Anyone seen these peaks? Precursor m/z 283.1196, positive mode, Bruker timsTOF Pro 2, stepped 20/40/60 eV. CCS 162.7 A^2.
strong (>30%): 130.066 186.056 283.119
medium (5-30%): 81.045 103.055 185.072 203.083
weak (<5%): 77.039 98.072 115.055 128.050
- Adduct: [M+H]+
- Molecular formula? C15H14N4O2
- What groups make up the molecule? amide, phenol, benzene ring, pyridine, imidazole
- Inferred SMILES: Cc1c(C(=O)NCc2ncc[nH]2)c(O)nc2ccccc12
